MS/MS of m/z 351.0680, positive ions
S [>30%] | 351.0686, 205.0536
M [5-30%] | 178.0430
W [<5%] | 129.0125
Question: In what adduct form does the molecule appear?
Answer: [M+H]+
Question: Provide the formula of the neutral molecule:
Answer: C15H15ClN4O2S
Question: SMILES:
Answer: Cn1cc(S(=O)(=O)N2CCn3c(cc4ccc(Cl)cc43)C2)cn1
Question: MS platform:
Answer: Bruker timsTOF Pro 2
Question: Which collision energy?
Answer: 20 eV
Question: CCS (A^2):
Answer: 171.1
